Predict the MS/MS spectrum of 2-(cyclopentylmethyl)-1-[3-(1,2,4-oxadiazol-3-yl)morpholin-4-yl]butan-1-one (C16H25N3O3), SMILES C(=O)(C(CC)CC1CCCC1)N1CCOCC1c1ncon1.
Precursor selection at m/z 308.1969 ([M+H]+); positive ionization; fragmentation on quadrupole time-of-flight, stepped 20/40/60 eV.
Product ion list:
67.054 (3, C5H7+), 69.070 (77, C5H9+), 83.085 (66, C6H11+), 86.060 (62, C4H8NO+), 125.133 (100, C9H17+), 153.128 (17, C10H17O+), 156.077 (96, C6H10N3O2+), 308.196 (16, C16H26N3O3+)
Collision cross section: 170.6
